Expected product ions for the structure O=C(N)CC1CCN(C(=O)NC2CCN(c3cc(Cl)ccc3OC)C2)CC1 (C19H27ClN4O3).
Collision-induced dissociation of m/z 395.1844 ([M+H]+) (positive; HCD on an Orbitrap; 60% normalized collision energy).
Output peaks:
Large (above 30% of base peak): 81.0695 [C6H9+] 82.0647 [C5H8N+] 126.0909 [C7H12NO+] 167.0129 194.0364 [C10H9ClNO+] 195.0442 210.0678 [C11H13ClNO+]
Medium (5-30%): 55.0540 [C4H7+] 83.0488 [C5H7O+] 83.0851 [C6H11+] 84.0804 [C5H10N+] 109.0644 [C7H9O+] 124.0753 [C7H10NO+] 152.0704 [C8H10NO2+] 154.0050 [C7H5ClNO+] 160.0752 [C10H10NO+] 170.0364 [C8H9ClNO+] 208.0520 [C11H11ClNO+] 225.0421 [C10H10ClN2O2+] 253.0736 [C12H14ClN2O2+]
